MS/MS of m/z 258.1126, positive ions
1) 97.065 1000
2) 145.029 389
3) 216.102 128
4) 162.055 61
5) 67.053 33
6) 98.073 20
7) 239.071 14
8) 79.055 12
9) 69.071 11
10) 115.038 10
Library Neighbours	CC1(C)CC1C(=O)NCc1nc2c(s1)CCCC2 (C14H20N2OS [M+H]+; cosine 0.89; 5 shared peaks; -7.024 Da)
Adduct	[M+H-H2O]+
Candidate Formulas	C15H17NO4 (+0.5 ppm), C8H17N7O2S (-2.0 ppm), C12H18FNO5 (-3.7 ppm), C10H17F4NO3 (+5.2 ppm), C16H18FNS (+5.4 ppm); 18 CHNOPSFCl formulas within 10 ppm
Formula	C15H17NO4
Smiles	CCC(C)(CC(=O)O)NC(=O)c1coc2ccccc12
Instrument	Bruker timsTOF Pro 2
Collision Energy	20 eV
Ccs	155.9
